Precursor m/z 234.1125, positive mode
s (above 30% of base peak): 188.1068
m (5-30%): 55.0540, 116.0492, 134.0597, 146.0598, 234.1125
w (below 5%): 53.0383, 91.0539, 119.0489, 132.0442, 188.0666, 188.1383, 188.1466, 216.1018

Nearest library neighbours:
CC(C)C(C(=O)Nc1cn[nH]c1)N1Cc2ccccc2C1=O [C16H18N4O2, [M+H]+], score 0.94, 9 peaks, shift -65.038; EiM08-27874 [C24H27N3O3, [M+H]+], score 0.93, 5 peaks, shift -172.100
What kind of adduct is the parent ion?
[M+H]+
Monoisotopic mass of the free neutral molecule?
233.1052
Which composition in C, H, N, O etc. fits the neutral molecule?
C13H15NO3
Assign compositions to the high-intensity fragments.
188.1068 C12H14NO+, 146.0598 C9H8NO+, 134.0597 C8H8NO+, 116.0492 C8H6N+, 55.0540 C4H7+
Which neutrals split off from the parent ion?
CH2O2 (formic acid (or H2O + CO)) to 188.1068
Superclass/class:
Organic acids and derivatives > Carboxylic acids and derivatives
Biosynthetic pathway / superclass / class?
Alkaloids > Pseudoalkaloids
Does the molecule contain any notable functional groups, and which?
carboxylic acid, lactam, benzene ring
Compound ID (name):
(2R)-3-methyl-2-(1-oxo-2,3-dihydro-1H-isoindol-2-yl)butanoic acid
Translate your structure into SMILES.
CC(C)C(C(=O)O)N1Cc2ccccc2C1=O
Which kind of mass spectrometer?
Orbitrap ID-X
Which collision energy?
stepped or merged NCE 15/20/60
